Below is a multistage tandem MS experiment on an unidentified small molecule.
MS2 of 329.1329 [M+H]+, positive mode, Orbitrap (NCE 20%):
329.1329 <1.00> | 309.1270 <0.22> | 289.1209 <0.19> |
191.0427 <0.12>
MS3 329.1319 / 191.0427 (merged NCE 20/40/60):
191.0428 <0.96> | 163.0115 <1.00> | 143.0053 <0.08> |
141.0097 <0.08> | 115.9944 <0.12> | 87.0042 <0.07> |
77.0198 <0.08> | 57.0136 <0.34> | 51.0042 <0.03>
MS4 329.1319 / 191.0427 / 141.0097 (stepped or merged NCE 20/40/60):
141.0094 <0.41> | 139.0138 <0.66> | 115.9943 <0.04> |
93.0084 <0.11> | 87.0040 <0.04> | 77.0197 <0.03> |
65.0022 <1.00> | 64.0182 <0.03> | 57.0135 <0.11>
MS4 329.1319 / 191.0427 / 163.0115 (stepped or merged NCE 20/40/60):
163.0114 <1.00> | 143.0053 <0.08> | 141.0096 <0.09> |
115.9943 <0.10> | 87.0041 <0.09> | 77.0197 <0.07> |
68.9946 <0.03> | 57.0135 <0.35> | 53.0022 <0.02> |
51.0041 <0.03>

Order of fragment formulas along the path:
C13H16F3N6O+, minus C6H10N4 gives C7H6F3N2O+, minus C2H4 gives C5H2F3N2O+
1. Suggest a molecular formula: C13H15F3N6O
2. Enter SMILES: c1(NC(=O)c2cn(CC)nc2C(F)(F)F)nnc(C)n1C1CC1
